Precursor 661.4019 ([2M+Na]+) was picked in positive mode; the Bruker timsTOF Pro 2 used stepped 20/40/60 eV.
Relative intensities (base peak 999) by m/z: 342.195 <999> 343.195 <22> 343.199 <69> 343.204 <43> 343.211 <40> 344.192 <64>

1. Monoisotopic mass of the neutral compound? 319.2060
2. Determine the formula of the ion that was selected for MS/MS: C36H52F2N6NaO2+
3. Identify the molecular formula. C18H26FN3O
4. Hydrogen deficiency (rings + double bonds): 7
5. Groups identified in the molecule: tertiary amine; urea; benzene ring; piperidine; aryl fluoride
6. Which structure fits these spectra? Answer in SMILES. C=CCN1CCC(NC(=O)N(C)C(C)c2ccccc2F)CC1
